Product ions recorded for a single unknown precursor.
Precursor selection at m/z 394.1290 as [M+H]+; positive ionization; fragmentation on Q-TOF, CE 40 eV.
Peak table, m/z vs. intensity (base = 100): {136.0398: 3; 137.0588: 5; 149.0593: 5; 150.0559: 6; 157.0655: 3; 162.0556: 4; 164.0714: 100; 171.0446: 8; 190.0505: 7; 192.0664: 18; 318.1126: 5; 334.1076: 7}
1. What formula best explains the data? C22H19NO6
2. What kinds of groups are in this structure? ester, amide, methoxy, benzene ring
3. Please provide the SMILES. COC(=O)c1ccc2ccccc2c1OCC(=O)Nc1ccc2c(c1)OCCO2
4. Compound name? methyl 1-{[(2,3-dihydro-1,4-benzodioxin-6-yl)carbamoyl]methoxy}naphthalene-2-carboxylate
